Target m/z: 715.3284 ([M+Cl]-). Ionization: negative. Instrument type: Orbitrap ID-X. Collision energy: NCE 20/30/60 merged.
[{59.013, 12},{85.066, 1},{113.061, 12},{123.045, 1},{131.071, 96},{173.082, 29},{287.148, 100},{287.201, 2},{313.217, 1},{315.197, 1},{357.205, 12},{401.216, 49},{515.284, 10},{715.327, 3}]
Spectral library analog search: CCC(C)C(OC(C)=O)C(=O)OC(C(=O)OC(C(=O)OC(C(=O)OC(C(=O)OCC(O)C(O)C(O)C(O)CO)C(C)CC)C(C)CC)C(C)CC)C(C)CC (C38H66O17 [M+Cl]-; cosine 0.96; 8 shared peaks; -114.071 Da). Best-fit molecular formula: C32H56O15. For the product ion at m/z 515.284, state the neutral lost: C6H13ClO5. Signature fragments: 59.013 = acetate or sugar cross-ring ion. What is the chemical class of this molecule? Peptidomimetics / Depsipeptides. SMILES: CCC(C)C(OC(C)=O)C(=O)OC(C(=O)OC(C(=O)OC(C(=O)OCC(O)C(O)C(O)C(O)CO)C(C)CC)C(C)CC)C(C)CC.
